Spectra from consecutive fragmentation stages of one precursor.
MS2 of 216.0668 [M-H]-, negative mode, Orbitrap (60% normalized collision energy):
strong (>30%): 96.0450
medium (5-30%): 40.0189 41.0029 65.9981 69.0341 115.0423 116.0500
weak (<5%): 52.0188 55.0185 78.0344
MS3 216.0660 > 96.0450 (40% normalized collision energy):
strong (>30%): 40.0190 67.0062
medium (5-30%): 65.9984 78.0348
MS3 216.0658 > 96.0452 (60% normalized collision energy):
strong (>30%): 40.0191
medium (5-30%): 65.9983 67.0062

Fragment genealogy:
C12H10NO3- -(C7H4O2)-> C5H6NO-
C12H10NO3- -(C7H4O2)-> C5H6NO-
{"formula": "C12H11NO3", "smiles": "CCc1onc(-c2ccccc2)c1C(=O)O"}
